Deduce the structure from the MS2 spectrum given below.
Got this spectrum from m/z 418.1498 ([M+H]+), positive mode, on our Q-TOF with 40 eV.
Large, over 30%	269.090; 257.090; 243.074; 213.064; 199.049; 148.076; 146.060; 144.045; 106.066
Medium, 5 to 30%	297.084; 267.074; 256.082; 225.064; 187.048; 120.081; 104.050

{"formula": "C20H18F3N5O2", "smiles": "O=C(Nc1cc(C(F)(F)F)ccc1N1CCOCC1)c1cn(-c2ccccc2)nn1"}
